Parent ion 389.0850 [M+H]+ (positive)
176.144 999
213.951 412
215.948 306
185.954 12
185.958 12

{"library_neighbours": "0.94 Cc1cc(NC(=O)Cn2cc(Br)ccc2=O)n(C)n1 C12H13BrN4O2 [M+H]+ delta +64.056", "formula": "C19H21BrN2O2", "fragments": "213.951 C7H5BrNO2+, 176.144 C12H18N+", "smiles": "O=C(Cn1cc(Br)ccc1=O)N1CCC(Cc2ccccc2)CC1", "instrument": "Bruker timsTOF Pro 2", "collision_energy": "20 eV", "ccs": "186.3"}
